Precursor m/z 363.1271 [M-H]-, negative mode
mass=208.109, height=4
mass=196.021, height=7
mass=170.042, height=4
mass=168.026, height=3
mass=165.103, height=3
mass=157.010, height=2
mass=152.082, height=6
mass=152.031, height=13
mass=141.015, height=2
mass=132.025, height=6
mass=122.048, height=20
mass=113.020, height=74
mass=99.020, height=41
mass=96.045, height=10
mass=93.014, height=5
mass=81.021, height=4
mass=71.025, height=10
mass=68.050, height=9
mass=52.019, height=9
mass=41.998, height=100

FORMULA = C17H18F2N4O3
DIAGNOSTIC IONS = 41.998 = cyanate
SMILES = Cc1noc(C2CCCN(C(=O)CNC(=O)c3ccc(F)c(F)c3)C2)n1
INSTRUMENT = Orbitrap ID-X
COLLISION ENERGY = 60% (normalized)
